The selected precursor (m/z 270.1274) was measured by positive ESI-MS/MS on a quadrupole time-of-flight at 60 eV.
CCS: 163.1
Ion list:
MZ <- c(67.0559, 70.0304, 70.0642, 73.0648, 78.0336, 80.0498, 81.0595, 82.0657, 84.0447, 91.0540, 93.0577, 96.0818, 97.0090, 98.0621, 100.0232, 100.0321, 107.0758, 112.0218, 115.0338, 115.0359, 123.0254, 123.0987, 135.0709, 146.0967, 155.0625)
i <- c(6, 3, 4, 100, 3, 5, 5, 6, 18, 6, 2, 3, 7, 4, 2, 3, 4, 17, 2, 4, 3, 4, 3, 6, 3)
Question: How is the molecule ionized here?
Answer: [M+H]+
Question: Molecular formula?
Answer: C12H19N3O2S
Question: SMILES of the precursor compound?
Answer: C1C(C)OC(C)(C)CN1C(=O)c1snnc1CC
